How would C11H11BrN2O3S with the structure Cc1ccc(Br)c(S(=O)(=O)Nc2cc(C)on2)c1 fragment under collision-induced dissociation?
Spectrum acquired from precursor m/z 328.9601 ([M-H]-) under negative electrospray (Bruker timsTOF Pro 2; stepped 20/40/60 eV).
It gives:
strong (>30%): 78.919 [Br-] 232.928 [C7H6BrO2S-] 328.959 [C11H10BrN2O3S-]
medium (5-30%): 142.881
CCS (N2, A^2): 162.3
